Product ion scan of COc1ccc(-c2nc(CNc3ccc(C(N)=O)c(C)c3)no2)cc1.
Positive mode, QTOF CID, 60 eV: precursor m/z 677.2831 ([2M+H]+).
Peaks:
163.088   100
135.045   38
322.120   29
120.082   11
146.061   6
Collision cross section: 258.3
